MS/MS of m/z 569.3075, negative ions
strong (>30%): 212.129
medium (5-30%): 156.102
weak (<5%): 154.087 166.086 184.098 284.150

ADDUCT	[2M-H]-
FORMULA	C14H23NO5
RDBE	4
SMILES	CCOC1CC1C(=O)N(CCC(=O)O)C1CCOCC1
NAME	3-[1-(2-ethoxycyclopropyl)-N-(oxan-4-yl)formamido]propanoic acid
INSTRUMENT	Bruker timsTOF Pro 2
COLLISION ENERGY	60 eV
CCS	242.6
